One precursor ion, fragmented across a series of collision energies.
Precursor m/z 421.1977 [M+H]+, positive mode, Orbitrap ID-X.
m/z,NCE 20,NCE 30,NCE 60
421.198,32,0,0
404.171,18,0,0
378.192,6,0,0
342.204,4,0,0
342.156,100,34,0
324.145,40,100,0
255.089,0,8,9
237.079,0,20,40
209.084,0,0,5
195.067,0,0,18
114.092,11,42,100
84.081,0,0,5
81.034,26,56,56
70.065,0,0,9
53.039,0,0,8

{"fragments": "404.171 C22H22N5O3+, 324.145 C17H18N5O2+, 195.067 C11H7N4+, 114.092 C6H12NO+, 81.034 C5H5O+", "formula": "C22H24N6O3", "smiles": "Nc1c(C(=O)NCc2ccco2)c2nc3ccccc3nc2n1CCN1CCOCC1"}
